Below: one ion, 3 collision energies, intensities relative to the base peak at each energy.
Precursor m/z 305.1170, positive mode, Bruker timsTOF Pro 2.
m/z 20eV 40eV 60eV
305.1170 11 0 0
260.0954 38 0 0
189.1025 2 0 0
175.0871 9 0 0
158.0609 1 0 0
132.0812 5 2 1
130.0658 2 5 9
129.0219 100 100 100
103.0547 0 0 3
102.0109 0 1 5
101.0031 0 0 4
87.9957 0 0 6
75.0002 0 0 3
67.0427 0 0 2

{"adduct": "[M+H]+", "formula": "C15H17ClN4O", "smiles": "Cn1ncc(Cl)c1CN1Cc2ccccc2CC1C(N)=O"}
